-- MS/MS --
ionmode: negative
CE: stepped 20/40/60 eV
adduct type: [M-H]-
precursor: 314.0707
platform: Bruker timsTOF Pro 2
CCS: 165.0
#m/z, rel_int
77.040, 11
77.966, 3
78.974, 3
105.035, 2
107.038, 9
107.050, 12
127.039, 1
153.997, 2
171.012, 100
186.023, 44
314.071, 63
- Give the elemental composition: C13H17NO6S
- For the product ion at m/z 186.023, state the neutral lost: C6H8O3
- Enter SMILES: COc1ccccc1S(=O)(=O)NC1(C(=O)O)CCOCC1
